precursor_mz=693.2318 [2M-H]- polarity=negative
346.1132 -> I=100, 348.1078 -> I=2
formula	C18H21NO4S
fragments	346.1132 C18H20NO4S-
instrument	Bruker timsTOF Pro 2
collision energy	20 eV
ccs	250.9
